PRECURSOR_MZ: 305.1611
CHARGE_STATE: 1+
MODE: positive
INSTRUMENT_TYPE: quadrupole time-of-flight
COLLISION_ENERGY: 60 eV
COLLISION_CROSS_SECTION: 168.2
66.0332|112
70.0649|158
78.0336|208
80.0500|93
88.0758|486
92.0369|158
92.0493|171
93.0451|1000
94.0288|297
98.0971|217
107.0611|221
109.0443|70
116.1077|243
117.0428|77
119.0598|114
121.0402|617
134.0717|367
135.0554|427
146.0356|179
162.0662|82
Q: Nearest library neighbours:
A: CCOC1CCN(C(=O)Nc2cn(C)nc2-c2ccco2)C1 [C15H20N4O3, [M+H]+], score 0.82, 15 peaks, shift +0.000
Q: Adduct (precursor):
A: [M+H]+
Q: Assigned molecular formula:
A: C15H20N4O3
Q: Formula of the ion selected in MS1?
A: C15H21N4O3+
Q: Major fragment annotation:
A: 135.0554 C7H7N2O+; 134.0717 C7H8N3+; 121.0402 C6H5N2O+; 116.1077 C6H14NO+; 107.0611 C6H7N2+; 94.0288 C5H4NO+; 93.0451 C5H5N2+; 88.0758 C4H10NO+
Q: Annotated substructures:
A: urea, furan, pyrazole
Q: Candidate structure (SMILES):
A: CC1COCCCN1C(=O)Nc1cn(C)nc1-c1ccco1
Q: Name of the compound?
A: N-[3-(furan-2-yl)-1-methyl-1H-pyrazol-4-yl]-3-methyl-1,4-oxazepane-4-carboxamide
